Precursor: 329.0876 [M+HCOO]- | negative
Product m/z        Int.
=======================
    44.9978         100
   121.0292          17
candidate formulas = C11H18F2O4S (0.0 ppm), C13H16O7 (-0.7 ppm), C11H16ClF3N2O (-3.3 ppm), C14H17FO3S (+4.1 ppm); 19 CHNOPSFCl formulas within 5 ppm
formula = C13H16O7
precursor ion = C14H17O9-
fragments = 121.0292 C7H5O2-; 44.9978 CHO2-
class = Organooxygen compounds / Carbohydrates and carbohydrate conjugates
np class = Shikimates and Phenylpropanoids; Phenolic acids (C6-C1)
smiles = O=C(OC1OC(CO)C(O)C(O)C1O)c1ccccc1
name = periplanetin
instrument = Orbitrap ID-X
collision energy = 60% (normalized)
